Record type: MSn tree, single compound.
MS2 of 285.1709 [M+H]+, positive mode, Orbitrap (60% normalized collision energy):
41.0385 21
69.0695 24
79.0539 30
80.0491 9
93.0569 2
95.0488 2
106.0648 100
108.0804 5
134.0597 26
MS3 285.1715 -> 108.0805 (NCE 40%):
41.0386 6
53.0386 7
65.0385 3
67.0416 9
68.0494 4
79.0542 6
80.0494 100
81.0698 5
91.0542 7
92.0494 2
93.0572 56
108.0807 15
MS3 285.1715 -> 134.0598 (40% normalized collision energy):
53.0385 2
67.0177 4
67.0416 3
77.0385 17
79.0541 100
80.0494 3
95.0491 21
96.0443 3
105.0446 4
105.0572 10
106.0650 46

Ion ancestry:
C16H21N4O+ -(C9H11N3O)-> C7H10N+
C16H21N4O+ -(C8H13N3)-> C8H8NO+
Formula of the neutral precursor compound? C16H20N4O
Propose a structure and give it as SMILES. CC(C1CC1)n1cc(NC(=O)c2cc[nH]c2C2CC2)cn1
